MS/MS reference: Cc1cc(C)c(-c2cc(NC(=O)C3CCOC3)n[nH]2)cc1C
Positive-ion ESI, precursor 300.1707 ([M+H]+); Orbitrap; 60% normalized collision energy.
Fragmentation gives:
over 30%: m/z 202.1340 [C12H16N3+], 158.0964, 145.0886, 119.0854 [C9H11+], 144.0808
5 to 30%: m/z 212.1183 [C13H14N3+], 160.1122, 214.1341 [C13H16N3+]
